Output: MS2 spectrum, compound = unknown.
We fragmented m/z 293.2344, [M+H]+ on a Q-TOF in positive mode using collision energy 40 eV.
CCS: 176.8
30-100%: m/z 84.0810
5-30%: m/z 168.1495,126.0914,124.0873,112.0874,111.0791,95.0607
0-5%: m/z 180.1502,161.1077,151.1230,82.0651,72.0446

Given [M+H]+, one obtains M = 293.2344 - 1.0073 = 292.2271 Da.
Neutral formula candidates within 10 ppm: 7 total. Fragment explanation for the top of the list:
C13H29FN4O2 -1.1 ppm, 58%
C16H28N4O +2.8 ppm, 100%
C14H33N2O2P -2.9 ppm, 74%
C9H25FN10 +8.1 ppm, 88%
Consensus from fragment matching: C16H28N4O (+2.8 ppm error, RDBE 5).
Can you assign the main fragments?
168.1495 C9H18N3+, loss of C7H11NO
126.0914 C7H12NO+, loss of C9H17N3
112.0874 C5H10N3+, loss of C11H19NO
95.0607 C5H7N2+, loss of C11H22N2O
84.0810 C5H10N+, loss of C11H19N3O; tetrahydropyridinium (piperidine type)
Likely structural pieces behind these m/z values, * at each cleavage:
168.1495 *Nc1cnn(CC(C)C)c1CC
126.0914 *C1CCN(C(C)=O)CC1
112.0874 *Nc1cnn(*)c1CC
95.0607 *c1cnn(*)c1CC
Result: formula C16H28N4O, SMILES C(C(C)C)n1ncc(NC2CCN(C(C)=O)CC2)c1CC
